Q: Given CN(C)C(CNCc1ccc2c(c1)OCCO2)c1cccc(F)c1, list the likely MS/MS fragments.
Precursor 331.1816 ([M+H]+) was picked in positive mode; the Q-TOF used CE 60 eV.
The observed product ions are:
strong (>30%): 77.039 123.045 [C7H7O2+] 149.060 [C9H9O2+]
medium (5-30%): 91.055 93.071 103.055 105.034 109.045 [C7H6F+] 121.065 131.050 151.080 [C9H10FN+] 165.070
weak (<5%): 133.045 [C9H6F+] 166.103 [C10H13FN+] 183.061
CCS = 176.4
